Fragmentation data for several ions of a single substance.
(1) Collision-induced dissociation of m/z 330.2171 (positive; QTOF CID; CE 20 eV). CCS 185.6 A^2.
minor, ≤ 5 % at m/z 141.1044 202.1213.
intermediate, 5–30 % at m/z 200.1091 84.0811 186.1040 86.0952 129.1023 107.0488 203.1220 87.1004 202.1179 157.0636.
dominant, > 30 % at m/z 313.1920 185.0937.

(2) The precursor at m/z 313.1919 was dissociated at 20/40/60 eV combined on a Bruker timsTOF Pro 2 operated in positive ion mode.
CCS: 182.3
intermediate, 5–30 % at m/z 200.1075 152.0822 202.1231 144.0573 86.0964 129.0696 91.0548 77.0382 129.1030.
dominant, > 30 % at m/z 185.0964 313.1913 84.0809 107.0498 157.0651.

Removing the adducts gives 329.2098 from 330.2171 as [M+H]+; 329.2112 from 313.1919 as [M+H-NH3]+.
Which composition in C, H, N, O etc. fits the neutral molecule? C19H27N3O2
What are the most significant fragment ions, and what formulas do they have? from the [M+H]+ precursor, 313.1920 C19H25N2O2+; 186.1040 C11H12N3+; 129.1023 C6H13N2O+; 86.0952 C5H12N+; 84.0811 C5H10N+
What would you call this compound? 1-{4-amino-3,4-dihydrospiro[1-benzopyran-2,4'-piperidin]-1'-yl}-2-(cyclopropylamino)propan-1-one
Compound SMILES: CC(NC1CC1)C(=O)N1CCC2(CC1)CC(N)c1ccccc1O2
